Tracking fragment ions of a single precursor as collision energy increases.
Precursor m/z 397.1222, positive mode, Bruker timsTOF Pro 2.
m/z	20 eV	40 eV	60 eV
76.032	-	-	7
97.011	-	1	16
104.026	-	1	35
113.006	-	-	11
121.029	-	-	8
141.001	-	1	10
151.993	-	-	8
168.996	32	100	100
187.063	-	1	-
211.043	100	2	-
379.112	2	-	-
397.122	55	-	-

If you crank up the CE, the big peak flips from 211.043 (C10H11O3S+) to 168.996 (C7H5O3S+).
adduct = [M+H]+
formula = C21H20N2O4S
smiles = CCCS(=O)(=O)c1ccccc1C(=O)Nc1ccc(Oc2ccccc2)cn1
